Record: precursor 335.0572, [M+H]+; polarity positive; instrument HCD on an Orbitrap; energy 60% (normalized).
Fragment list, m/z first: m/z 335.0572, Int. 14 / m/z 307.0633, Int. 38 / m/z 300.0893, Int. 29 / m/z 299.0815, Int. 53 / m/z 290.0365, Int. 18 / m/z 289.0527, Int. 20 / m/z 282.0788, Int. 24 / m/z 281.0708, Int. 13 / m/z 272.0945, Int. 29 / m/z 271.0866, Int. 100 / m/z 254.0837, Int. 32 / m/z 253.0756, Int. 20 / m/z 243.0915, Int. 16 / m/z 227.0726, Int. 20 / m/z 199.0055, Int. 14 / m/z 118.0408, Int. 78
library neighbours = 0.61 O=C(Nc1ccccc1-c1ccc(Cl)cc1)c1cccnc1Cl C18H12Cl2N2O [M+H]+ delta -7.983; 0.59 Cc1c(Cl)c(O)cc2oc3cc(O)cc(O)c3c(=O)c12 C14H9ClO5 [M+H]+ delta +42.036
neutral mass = 334.0509
candidate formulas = C11H21Cl2O5P (-1.3 ppm), C13H11F4N2O2P (+1.5 ppm), C9H9ClF2N8O2 (-1.7 ppm), C19H11ClN2O2 (-2.9 ppm), C17H10ClF3N2 (+4.4 ppm); 57 CHNOPSFCl formulas within 5 ppm
formula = C19H11ClN2O2
fragments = 307.0633 C18H12ClN2O+, 299.0815 C19H11N2O2+, 271.0866 C18H11N2O+
smiles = N#Cc1c(-c2ccccc2Cl)c2c([nH]c1=O)-c1ccccc1OC2
